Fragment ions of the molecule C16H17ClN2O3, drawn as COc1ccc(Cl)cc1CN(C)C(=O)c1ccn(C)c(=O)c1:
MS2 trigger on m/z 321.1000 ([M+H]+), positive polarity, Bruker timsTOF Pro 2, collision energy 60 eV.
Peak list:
#m/e | Relative intensity | assignment
109.053 | 100 | 
125.016 | 52 | C7H6Cl+
89.039 | 20 | C7H5+
80.050 | 19 | C5H6N+
99.000 | 11 | C5H4Cl+
108.045 | 7 | C6H6NO+
91.054 | 6 | C7H7+
81.058 | 6 | C5H7N+
137.071 | 4 | C7H9N2O+
165.067 | 3 | 
78.034 | 2 | C5H4N+
170.037 | 2 | C8H9ClNO+
155.026 | 2 | C8H8ClO+
CCS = 169.5
